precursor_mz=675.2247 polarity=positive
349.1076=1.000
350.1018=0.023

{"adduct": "[2M+Na]+", "formula": "C17H15FN4O2", "fragments": "349.1076 C17H15FN4NaO2+", "instrument": "Bruker timsTOF Pro 2", "collision_energy": "20 eV", "ccs": "244.1"}
